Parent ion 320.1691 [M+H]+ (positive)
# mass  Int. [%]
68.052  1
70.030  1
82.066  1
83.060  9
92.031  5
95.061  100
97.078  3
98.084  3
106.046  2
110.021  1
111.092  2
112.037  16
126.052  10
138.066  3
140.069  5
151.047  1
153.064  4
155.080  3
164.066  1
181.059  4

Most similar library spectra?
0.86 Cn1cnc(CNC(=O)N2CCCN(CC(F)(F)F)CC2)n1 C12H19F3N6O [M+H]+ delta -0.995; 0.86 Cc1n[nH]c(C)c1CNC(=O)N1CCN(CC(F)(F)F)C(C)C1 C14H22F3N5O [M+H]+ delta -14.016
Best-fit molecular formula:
C13H20F3N5O
Suggested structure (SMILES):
Cn1cc(CNC(=O)N2CCCN(CC(F)(F)F)CC2)cn1
Instrument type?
Bruker timsTOF Pro 2
Collision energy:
60 eV
Collision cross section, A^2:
242.7
